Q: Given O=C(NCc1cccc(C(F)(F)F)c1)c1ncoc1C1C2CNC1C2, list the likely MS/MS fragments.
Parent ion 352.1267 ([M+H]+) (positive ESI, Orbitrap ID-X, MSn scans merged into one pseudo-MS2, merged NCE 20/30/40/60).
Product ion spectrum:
	57.0135;21%
	68.0493;22% = C4H6N+
	83.0291;41%
	109.0448;100% = C7H6F+
	152.0818;15% = C7H10N3O+
	159.0416;40% = C8H6F3+
	177.0660;46% = C9H9N2O2+
	352.1269;13% = C17H17F3N3O2+
